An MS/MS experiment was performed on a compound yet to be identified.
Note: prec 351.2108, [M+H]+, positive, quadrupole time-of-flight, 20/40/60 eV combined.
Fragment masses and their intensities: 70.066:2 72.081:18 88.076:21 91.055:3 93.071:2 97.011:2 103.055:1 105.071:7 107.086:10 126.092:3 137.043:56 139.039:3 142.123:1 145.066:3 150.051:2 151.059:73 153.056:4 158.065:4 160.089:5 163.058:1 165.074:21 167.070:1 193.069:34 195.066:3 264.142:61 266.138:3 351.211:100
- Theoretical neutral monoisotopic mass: 350.2028
- Elemental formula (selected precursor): C19H31N2O2S+
- Formula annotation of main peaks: 264.142 C15H22NOS+; 193.069 C11H13OS+; 165.074 C10H13S+; 151.059 C9H11S+; 137.043 C8H9S+; 107.086 C8H11+; 88.076 C4H10NO+; 72.081 C4H10N+
- Peak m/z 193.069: C11H13OS+
- Which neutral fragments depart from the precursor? C4H9NO (morpholine) to 264.142
- State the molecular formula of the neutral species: C19H30N2O2S
- how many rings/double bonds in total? 6
- What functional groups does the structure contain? amide; tertiary amine; thioether; benzene ring; morpholine
- Structure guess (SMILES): O1CCN(C(C)(C)CNC(=O)CCSc2ccc(C)c(C)c2)CC1
